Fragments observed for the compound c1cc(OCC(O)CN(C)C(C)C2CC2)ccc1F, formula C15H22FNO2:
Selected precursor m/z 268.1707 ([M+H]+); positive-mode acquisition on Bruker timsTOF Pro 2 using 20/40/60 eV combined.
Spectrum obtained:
200.1087 100
268.1708 76
69.0703 22
151.0558 9
95.0299 9
182.0982 8
212.1084 8
88.0760 6
70.0656 5
125.0406 5
123.0610 4
112.1129 4
97.0454 3
103.0552 3
77.0389 2
